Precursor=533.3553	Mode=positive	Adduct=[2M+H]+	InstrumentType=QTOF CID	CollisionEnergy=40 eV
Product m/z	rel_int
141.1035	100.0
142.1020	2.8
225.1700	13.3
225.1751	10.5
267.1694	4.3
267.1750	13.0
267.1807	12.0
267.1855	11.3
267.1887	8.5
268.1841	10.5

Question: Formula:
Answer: C13H22N4O2
Question: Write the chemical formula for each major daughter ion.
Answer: 267.1807 C13H23N4O2+; 225.1700 C11H21N4O+; 141.1035 C7H13N2O+
Question: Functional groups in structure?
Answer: amide, tertiary amine, piperazine
Question: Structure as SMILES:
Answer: CC(=O)N1CCN(Cc2nnc(C(C)(C)C)o2)CC1
